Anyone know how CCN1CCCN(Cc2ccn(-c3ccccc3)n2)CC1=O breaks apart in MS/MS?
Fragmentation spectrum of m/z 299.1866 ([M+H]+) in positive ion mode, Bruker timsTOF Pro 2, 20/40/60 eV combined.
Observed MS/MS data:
77.0393 ... 4 = C6H5+, 86.0969 ... 3 = C5H12N+, 103.0548 ... 3, 116.0503 ... 6, 117.0580 ... 9, 130.0659 ... 13, 156.0689 ... 2 = C10H8N2+, 157.0771 ... 100 = C10H9N2+, 200.1188 ... 10 = C12H14N3+, 214.1347 ... 10 = C13H16N3+, 271.1917 ... 9 = C16H23N4+, 299.1869 ... 10 = C17H23N4O+
